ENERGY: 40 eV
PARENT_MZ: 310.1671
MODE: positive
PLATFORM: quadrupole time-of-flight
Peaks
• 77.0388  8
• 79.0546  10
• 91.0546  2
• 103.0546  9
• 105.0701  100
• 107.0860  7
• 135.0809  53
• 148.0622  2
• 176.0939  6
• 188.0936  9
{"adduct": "[M+H]+", "formula": "C17H19N5O", "smiles": "COc1cccc(CNc2ncnc3c2ncn3C2CC2)c1C"}
